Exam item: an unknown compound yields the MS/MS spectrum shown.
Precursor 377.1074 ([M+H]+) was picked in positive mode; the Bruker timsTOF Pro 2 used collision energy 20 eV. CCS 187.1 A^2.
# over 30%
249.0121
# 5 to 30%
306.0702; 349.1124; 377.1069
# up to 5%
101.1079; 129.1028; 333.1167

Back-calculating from [M+H]+, 377.1074 - 1.0073 yields a neutral mass of 376.1001 Da.
Elemental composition C19H18ClFN2O3 (+3.0 ppm, RDBE 11), picked from 144 formulas within 10 ppm.
Formulas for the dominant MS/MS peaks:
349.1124 C18H19ClFN2O2+, loss of carbon monoxide (CO)
306.0702 C16H14ClFNO2+, loss of C3H5NO
249.0121 C13H7ClFO2+, loss of C6H12N2O
Q: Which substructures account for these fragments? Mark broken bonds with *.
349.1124 *NCCCN(C(=O)c1cc(Cl)ccc1Oc1ccc(F)cc1)C(*)C
249.0121 *C(=O)c1cc(Cl)ccc1Oc1ccc(F)cc1
This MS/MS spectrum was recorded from c1cc(Oc2ccc(F)cc2)c(C(=O)N2CCCNC(=O)C2C)cc1Cl, which has the formula C19H18ClFN2O3.
